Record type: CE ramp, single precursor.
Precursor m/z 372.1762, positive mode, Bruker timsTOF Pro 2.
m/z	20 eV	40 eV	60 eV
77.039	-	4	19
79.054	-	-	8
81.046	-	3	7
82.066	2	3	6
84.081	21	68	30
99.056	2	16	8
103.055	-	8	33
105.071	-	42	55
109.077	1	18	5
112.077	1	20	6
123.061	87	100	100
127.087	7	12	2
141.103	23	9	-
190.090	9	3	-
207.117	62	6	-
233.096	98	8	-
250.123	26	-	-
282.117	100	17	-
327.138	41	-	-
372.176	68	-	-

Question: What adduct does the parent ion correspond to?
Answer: [M+H]+
Question: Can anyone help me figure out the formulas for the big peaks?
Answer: 141.103 C7H13N2O+, 127.087 C6H11N2O+, 123.061 C8H8F+, 112.077 C6H10NO+, 99.056 C4H7N2O+, 84.081 C5H10N+
Question: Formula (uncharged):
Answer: C17H26FN3O3S
Question: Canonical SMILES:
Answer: CCCS(=O)(=O)NC1CCN(C(=O)NCc2ccc(C)c(F)c2)CC1
